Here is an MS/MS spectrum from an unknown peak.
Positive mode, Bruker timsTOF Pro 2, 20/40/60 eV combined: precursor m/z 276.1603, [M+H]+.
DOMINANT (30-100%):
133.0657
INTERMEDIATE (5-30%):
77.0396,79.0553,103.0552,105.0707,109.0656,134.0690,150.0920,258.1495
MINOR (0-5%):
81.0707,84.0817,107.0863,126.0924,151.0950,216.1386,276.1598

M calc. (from [M+H]+): 276.1603 - 1.0073 = 275.1530 Da
Neutral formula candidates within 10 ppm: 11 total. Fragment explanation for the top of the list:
C9H21N7OS +0.7 ppm, 44%
C16H21NO3 +3.2 ppm, 97%
C10H22N5O2P +6.9 ppm, 48%
C9H18FN7O2 +8.8 ppm, 49%
The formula C16H21NO3 best accounts for the observed fragments, at +3.2 ppm and RDBE 7.
Top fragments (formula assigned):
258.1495 C16H20NO2+, loss of water (H2O)
216.1386 C14H18NO+, loss of acetic acid (C2H4O2)
150.0920 C9H12NO+, loss of C7H10O2
133.0657 C9H9O+, loss of C7H13NO2
109.0656 C7H9O+, loss of C9H13NO2
105.0707 C8H9+, loss of C8H13NO3
103.0552 C8H7+, loss of C8H15NO3
79.0553 C6H7+, loss of C10H15NO3
77.0396 C6H5+, loss of C10H17NO3; phenyl
Formula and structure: C16H21NO3; c1cc(C(=O)NC2(CC(=O)O)CCCC2)ccc1CC
